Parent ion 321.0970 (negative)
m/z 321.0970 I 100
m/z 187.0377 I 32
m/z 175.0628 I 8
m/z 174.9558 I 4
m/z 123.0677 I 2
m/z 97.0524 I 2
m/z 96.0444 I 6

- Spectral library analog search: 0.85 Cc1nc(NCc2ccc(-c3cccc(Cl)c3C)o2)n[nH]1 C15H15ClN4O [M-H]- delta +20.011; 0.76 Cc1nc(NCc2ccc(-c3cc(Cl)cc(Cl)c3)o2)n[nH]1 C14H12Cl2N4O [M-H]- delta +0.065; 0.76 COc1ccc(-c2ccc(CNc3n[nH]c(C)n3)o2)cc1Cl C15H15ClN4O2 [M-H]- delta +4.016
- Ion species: [M-H]-
- Best-fit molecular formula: C15H13F3N4O
- Which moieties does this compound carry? benzene ring, furan, trifluoromethyl
- Propose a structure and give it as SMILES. c1cc(-c2ccc(CNc3n[nH]c(C)n3)o2)cc(C(F)(F)F)c1
- Instrument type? Orbitrap ID-X
- Energy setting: NCE 20
